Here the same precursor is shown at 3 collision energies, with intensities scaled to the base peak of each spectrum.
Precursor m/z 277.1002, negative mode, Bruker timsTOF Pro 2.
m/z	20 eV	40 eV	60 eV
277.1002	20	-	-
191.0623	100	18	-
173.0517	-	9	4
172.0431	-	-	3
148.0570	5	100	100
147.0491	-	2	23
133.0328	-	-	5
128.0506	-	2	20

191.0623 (C10H8FN2O-) rules the low-energy spectrum, and 148.0570 (C9H7FN-) rules the high-energy one.
adduct: [M-H]-
fragments: 191.0623 C10H8FN2O-; 148.0570 C9H7FN-; 147.0491 C9H6FN-; 128.0506 C9H6N-
formula: C14H15FN2O3
smiles: Cc1cc(F)cc2[nH]c(C(=O)NCC(C)C(=O)O)cc12
